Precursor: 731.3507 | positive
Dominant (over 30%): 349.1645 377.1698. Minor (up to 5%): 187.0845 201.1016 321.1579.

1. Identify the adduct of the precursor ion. [2M+Na]+
2. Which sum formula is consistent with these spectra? C18H22N6O2
3. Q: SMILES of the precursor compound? n1(CC(=O)N2CCCC2C(=O)NC2CC2)nnc(-c2ccc(C)cc2)n1
4. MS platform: Bruker timsTOF Pro 2
5. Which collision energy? 40 eV
6. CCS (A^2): 260.2
